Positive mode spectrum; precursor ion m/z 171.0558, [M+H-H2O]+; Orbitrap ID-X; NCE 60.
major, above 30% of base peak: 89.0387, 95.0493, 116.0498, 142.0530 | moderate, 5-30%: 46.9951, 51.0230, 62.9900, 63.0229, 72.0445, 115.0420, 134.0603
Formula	C10H8N2O2
Smiles	c1cn(-c2ccccc2)nc1C(=O)O
